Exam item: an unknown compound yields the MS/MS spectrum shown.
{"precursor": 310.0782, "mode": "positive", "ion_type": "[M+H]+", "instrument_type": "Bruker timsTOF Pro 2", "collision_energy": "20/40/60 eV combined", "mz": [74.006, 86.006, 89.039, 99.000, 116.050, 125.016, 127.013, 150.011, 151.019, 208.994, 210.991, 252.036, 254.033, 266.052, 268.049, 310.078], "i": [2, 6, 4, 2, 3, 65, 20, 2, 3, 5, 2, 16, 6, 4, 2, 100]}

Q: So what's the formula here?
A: C14H16ClN3OS
Q: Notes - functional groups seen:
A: aniline nitrogen; benzene ring; morpholine; aryl chloride
Q: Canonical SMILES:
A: CC1CN(c2nnc(Cc3ccc(Cl)cc3)s2)CCO1
